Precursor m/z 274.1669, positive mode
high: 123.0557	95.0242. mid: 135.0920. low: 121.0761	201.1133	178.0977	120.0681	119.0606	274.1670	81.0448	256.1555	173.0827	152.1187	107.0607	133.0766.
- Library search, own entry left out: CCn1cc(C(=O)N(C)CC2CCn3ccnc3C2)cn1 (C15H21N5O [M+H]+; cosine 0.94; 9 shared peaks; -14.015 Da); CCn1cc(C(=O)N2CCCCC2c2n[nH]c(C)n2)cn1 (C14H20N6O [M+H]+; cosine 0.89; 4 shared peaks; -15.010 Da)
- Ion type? [M+H]+
- Determine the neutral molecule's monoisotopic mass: 273.1590
- Anyone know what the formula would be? C14H19N5O
- What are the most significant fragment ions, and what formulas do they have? 135.0920 C8H11N2+; 123.0557 C6H7N2O+; 95.0242 C4H3N2O+
- Candidate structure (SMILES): CCn1cc(C(=O)NCC2CCn3ccnc3C2)cn1
- MS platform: Bruker timsTOF Pro 2
- Energy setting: 40 eV
- CCS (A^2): 165.9
